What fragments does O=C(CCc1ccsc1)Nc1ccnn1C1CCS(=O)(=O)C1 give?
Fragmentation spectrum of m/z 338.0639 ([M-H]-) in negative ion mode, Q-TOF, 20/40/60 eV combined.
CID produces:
abundant, > 30 %:
82.041 [C3H4N3-] / 220.055 [C10H10N3OS-]
less abundant, 5–30 %:
109.011 [C6H5S-]
low abundance, ≤ 5 %:
108.021 [C4H2N3O-] / 137.007 [C7H5OS-]
Ion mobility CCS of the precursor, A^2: 185.9
